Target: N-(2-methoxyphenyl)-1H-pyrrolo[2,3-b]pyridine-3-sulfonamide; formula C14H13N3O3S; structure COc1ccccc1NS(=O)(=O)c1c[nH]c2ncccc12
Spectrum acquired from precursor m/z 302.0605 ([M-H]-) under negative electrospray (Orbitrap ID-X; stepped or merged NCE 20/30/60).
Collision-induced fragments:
m/z | rel_int
----- | -----
79.957 | 7
115.029 | 3
116.037 | 17
117.045 | 100
132.032 | 28
179.999 | 54
302.060 | 82
